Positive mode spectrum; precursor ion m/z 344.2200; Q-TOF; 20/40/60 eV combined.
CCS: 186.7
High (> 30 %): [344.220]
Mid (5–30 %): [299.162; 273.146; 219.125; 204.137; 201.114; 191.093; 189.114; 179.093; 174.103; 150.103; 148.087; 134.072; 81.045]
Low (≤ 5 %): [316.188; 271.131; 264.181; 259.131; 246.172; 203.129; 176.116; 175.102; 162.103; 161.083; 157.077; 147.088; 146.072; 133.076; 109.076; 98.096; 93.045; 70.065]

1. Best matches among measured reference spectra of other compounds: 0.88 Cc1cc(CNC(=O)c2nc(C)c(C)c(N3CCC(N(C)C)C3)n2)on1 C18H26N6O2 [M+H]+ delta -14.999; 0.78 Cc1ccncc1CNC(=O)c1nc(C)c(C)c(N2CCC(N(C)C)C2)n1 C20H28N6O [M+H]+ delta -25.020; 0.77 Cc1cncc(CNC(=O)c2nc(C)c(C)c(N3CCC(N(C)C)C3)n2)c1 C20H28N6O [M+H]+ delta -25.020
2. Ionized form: [M+H]+
3. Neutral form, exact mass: 343.2121
4. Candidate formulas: C14H26FN7O2 (-1.4 ppm), C17H25N7O (+1.9 ppm), C16H29F4NO2 (-2.1 ppm), C15H30N5O2P (-2.9 ppm), C16H32F3NOS (-8.6 ppm); 24 CHNOPSFCl formulas within 10 ppm
5. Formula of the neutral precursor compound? C17H25N7O
6. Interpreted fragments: 299.162 C15H19N6O+; 174.103 C10H12N3+; 81.045 C4H5N2+
7. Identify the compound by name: 4-[(3R)-3-(dimethylamino)pyrrolidin-1-yl]-5,6-dimethyl-N-[(1H-pyrazol-3-yl)methyl]pyrimidine-2-carboxamide
8. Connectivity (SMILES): Cc1nc(C(=O)NCc2cc[nH]n2)nc(N2CCC(N(C)C)C2)c1C
